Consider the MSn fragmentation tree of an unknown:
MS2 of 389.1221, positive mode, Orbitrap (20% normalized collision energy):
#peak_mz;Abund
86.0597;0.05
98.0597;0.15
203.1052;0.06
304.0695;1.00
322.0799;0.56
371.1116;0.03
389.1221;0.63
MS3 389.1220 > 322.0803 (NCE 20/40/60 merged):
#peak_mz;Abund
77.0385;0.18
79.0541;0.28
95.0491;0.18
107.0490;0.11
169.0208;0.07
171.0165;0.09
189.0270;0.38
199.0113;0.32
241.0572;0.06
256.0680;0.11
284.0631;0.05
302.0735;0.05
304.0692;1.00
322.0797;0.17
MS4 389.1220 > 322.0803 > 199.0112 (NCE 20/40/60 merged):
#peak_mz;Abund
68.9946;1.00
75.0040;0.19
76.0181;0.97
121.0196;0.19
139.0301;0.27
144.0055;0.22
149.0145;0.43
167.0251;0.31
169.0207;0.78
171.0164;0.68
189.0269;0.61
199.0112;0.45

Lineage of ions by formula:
C19H16F3N4O2+ -(C4H5N)-> C15H11F3N3O2+ -(C7H9NO)-> C8H2F3N2O+
{"adduct": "[M+H]+", "formula": "C19H15F3N4O2", "smiles": "N#Cc1cc(C(=O)Nc2cccc(CN3CCCC3=O)c2)cnc1C(F)(F)F"}
